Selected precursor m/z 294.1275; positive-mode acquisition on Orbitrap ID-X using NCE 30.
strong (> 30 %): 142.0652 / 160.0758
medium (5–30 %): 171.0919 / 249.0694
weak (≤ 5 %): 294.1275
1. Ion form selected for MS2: [M+H]+
2. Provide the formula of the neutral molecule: C14H19N3O2S
3. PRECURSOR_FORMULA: C14H20N3O2S+
4. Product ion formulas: 249.0694 C12H13N2O2S+; 171.0919 C11H11N2+; 142.0652 C10H8N+
5. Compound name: N,N-dimethyl-2-{[(quinolin-8-yl)methyl]amino}ethane-1-sulfonamide
6. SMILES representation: S(=O)(=O)(CCNCc1cccc2cccnc12)N(C)C
